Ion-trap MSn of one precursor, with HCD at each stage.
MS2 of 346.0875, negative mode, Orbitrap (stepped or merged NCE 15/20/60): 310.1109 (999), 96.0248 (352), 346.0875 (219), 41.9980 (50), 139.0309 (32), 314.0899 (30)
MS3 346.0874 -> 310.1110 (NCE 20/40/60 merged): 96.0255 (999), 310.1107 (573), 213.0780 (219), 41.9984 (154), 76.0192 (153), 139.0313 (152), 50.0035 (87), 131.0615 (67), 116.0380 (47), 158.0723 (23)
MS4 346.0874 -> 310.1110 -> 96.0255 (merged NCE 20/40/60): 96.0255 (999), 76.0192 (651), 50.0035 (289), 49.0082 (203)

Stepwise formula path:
C16H14ClFN5O- -(ClH)-> C16H13FN5O- -(C11H10N4O)-> C5H3FN-
- Which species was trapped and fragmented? [M+Cl]-
- Predicted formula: C16H14FN5O
- Output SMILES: Cn1cc(-c2ncccc2CNC(=O)c2cncc(F)c2)cn1
